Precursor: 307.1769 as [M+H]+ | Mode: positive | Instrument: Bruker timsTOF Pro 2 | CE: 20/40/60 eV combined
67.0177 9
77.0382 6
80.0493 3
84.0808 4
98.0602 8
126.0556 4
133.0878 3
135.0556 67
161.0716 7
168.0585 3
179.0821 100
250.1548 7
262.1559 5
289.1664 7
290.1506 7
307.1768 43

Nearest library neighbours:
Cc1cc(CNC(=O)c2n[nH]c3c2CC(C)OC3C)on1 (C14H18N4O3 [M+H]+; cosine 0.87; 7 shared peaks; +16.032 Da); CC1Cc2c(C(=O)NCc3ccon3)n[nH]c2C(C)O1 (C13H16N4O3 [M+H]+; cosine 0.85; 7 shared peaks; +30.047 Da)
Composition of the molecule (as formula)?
C15H22N4O3
Elemental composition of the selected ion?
C15H23N4O3+
Main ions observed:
179.0821 C9H11N2O2+; 135.0556 C7H7N2O+; 67.0177 C4H3O+
What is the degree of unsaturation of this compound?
7
Q: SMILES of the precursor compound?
CC1Cc2c(C(=O)N3CC(=O)NC(C)(C)C3)n[nH]c2C(C)O1
